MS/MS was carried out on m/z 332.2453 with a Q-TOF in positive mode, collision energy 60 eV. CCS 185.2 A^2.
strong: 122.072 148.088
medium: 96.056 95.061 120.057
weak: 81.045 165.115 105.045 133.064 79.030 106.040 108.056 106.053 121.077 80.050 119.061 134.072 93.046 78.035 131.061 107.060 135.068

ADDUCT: [M+H]+
FORMULA: C18H29N5O
PRECURSOR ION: C18H30N5O+
SMILES: CCCC1CCC(NC(=O)N2CCN(c3cccnn3)CC2)CC1
